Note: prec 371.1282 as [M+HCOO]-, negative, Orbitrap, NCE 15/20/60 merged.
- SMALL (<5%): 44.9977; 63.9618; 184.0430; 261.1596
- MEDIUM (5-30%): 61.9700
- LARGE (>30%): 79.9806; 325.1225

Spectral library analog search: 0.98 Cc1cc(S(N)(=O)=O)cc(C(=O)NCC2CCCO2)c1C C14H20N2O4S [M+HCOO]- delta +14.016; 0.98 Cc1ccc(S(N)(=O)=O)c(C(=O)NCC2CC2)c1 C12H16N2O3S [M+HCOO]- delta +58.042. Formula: C15H22N2O4S. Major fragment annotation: 325.1225 C15H21N2O4S-; 79.9806 H2NO2S-; 61.9700 NOS-. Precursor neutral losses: CH2O2 (formic acid from the adduct) to 325.1225. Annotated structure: Cc1cc(C(=O)NC2CCCOCC2)cc(S(N)(=O)=O)c1C.
